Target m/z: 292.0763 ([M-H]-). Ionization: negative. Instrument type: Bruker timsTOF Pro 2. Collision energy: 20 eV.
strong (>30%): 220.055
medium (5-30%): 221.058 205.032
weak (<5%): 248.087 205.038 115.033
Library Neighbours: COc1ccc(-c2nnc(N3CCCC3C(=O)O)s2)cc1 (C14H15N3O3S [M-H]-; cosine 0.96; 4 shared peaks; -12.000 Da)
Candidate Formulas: C13H15N3O3S (+0.6 ppm), C11H17FNO5P (+2.5 ppm), C8H10F3N7O2 (-4.2 ppm), C10H17Cl2N5O (+8.7 ppm), C9H17ClN5O2P (+9.3 ppm); 44 CHNOPSFCl formulas within 10 ppm
Formula: C13H15N3O3S
Neutral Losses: CO2 (carbon dioxide) to 248.087
Groups: carboxylic acid, methoxy, thioether, benzene ring
Smiles: COc1ccc(-c2nnc(SC(C)C(=O)O)n2C)cc1
